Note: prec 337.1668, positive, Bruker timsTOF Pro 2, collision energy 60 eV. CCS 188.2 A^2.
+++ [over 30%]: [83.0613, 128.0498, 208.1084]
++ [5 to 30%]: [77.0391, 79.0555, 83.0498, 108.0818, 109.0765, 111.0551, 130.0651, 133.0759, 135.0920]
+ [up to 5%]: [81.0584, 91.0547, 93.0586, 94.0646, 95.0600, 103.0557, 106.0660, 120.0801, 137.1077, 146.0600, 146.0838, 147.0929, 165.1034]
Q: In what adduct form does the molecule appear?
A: [M+H]+
Q: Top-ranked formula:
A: C19H20N4O2
Q: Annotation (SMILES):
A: Cn1cncc1C1CC(NC(=O)c2nccc3ccccc23)CCO1
